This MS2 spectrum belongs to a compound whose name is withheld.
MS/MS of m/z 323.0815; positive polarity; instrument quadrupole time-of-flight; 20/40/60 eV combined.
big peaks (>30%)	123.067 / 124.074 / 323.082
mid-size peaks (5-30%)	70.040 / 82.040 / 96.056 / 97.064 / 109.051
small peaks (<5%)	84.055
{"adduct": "[M+H]+", "formula": "C13H14N4O4S", "smiles": "COC(=O)c1ccc(S(=O)(=O)N2CCCn3ncnc32)cc1", "name": "methyl 4-{4H,5H,6H,7H-[1,2,4]triazolo[1,5-a]pyrimidine-4-sulfonyl}benzoate"}
